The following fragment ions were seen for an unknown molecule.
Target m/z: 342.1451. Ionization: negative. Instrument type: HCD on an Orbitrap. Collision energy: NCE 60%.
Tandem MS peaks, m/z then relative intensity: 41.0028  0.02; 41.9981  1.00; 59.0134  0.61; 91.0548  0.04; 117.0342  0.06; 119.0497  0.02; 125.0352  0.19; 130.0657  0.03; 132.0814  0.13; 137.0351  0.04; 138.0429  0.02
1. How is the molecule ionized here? [M-H]-
2. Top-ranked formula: C18H21N3O4
3. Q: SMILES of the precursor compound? Cc1[nH]c(=O)[nH]c(=O)c1CCC(=O)N1CCOCC1c1ccccc1
4. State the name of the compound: 6-methyl-5-[3-oxo-3-(3-phenylmorpholin-4-yl)propyl]-1,2,3,4-tetrahydropyrimidine-2,4-dione
